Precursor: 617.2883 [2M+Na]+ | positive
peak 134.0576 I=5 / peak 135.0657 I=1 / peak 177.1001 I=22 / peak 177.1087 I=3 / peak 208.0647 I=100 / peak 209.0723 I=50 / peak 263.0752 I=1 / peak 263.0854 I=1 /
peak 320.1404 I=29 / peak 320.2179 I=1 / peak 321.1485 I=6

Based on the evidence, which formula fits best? C14H23N3O2S
Peak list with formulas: 320.1404 C14H23N3NaO2S+; 209.0723 C8H14N2NaOS+; 177.1001 C8H14N2NaO+; 134.0576 C6H9NNaO+
Can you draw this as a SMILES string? C(COC)n1c(SC(C)C(=O)NC2CC2)nc(C)c1C
Substance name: N-cyclopropyl-2-{[1-(2-methoxyethyl)-4,5-dimethyl-1H-imidazol-2-yl]sulfanyl}propanamide
Instrument: Bruker timsTOF Pro 2
CE: 60 eV
Collision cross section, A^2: 239.1
